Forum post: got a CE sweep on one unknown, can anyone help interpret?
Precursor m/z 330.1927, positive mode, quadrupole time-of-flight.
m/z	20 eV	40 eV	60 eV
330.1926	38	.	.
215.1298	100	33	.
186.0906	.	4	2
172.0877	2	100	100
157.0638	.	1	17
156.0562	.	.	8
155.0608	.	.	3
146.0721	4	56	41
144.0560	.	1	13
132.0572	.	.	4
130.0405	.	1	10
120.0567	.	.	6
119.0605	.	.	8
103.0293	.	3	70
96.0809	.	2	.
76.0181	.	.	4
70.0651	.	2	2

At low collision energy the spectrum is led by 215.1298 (C12H15N4+); at high energy, 172.0877 (C10H10N3+) takes over.
Ionized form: [M+H]+. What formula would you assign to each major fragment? 215.1298 C12H15N4+; 172.0877 C10H10N3+; 146.0721 C8H8N3+; 144.0560 C8H6N3+; 103.0293 C6H3N2+. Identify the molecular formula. C17H23N5O2. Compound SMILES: CC(C(=O)N1CCOCC1)N1CCN(c2cc(C#N)ccn2)CC1.
